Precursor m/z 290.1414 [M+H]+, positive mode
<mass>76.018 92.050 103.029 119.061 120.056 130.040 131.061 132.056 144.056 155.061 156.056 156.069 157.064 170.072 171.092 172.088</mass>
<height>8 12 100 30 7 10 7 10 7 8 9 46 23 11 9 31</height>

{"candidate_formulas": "C10H21F2NO6 (+1.5 ppm), C17H15N5 (+4.8 ppm), C11H22F3NO2S (+6.2 ppm); 22 CHNOPSFCl formulas within 10 ppm", "formula": "C17H15N5", "name": "6-[2-(1H-1,3-benzodiazol-2-yl)pyrrolidin-1-yl]pyridine-3-carbonitrile", "smiles": "N#Cc1ccc(N2CCCC2c2nc3ccccc3[nH]2)nc1", "instrument": "Bruker timsTOF Pro 2", "collision_energy": "60 eV", "ccs": "171.8"}
